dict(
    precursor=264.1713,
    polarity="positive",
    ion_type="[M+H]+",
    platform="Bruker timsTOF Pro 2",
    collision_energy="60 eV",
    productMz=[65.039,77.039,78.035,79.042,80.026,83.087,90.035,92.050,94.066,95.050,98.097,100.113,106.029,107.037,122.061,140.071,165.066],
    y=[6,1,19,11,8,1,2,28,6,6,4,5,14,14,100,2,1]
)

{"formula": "C14H21N3O2", "smiles": "COc1ccnc(CNC(=O)N2CCCCCC2)c1"}
